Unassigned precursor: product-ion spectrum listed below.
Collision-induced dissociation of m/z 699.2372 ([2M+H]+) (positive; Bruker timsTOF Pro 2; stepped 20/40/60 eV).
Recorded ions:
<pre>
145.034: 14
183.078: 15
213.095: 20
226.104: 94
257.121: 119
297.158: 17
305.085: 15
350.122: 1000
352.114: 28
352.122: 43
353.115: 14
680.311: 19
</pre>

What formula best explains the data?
C18H20FNO3S
Which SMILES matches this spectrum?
CCS(=O)(=O)c1ccc(N2CCOC(c3cccc(F)c3)C2)cc1
